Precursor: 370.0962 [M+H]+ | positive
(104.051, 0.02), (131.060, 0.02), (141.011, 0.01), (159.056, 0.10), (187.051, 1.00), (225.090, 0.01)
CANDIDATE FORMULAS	C17H21ClNO4P (-2.0 ppm), C19H16ClN3O3 (+2.5 ppm), C13H17F2NO9 (+4.8 ppm), C10H19ClF3N3O6 (-6.8 ppm); 130 CHNOPSFCl formulas within 10 ppm
FORMULA	C19H16ClN3O3
SMILES	Cc1ccc2c(O)c(C(=O)N3CC(Oc4ccccc4Cl)C3)cnc2n1
INSTRUMENT	Bruker timsTOF Pro 2
COLLISION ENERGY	40 eV
CCS	257.2
